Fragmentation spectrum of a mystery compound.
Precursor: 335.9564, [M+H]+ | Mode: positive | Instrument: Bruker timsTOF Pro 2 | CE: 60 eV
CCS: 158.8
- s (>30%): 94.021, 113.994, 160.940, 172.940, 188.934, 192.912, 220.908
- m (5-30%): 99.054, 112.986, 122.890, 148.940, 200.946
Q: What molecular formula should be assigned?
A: C8H7BrFN5O2S
Q: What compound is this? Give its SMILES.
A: Cn1nnc(NS(=O)(=O)c2ccc(Br)cc2F)n1
